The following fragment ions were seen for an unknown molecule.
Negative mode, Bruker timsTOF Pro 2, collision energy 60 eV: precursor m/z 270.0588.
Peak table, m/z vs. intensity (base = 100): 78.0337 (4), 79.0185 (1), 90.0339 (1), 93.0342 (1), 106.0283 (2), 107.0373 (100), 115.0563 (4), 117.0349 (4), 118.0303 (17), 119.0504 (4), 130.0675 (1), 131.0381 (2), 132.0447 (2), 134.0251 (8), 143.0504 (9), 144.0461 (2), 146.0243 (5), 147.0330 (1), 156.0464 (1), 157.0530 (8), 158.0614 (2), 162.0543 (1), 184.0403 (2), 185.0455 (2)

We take [M-H]-, so the intact neutral weighs 270.0588 + 1.0073 = 271.0661 Da.
Accurate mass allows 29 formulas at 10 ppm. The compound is C12H11F2NO4 (+1.7 ppm, 7 rings plus double bonds).
My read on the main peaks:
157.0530 C10H7NO-, loss of C2H3F2O3
146.0243 C8H4NO2-, loss of C4H6F2O2
134.0251 C7H4NO2-, loss of C5H6F2O2
118.0303 C7H4NO-, loss of C5H6F2O3
107.0373 C6H5NO-, loss of C6H5F2O3
Hit: 5-(3,3-difluorocyclobutaneamido)-2-hydroxybenzoic acid, C12H11F2NO4, O=C(O)c1cc(NC(=O)C2CC(F)(F)C2)ccc1O
